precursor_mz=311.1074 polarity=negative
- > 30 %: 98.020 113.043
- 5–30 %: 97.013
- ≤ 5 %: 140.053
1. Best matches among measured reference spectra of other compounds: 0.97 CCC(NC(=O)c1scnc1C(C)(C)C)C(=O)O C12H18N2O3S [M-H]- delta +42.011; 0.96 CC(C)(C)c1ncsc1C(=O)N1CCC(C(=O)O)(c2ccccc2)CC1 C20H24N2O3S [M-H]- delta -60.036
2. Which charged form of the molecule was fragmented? [M-H]-
3. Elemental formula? C14H20N2O4S
4. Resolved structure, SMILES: CC(C)(C)c1ncsc1C(=O)N1CCOC(CC(=O)O)C1
5. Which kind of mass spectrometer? Bruker timsTOF Pro 2
6. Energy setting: 60 eV
7. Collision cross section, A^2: 174.8
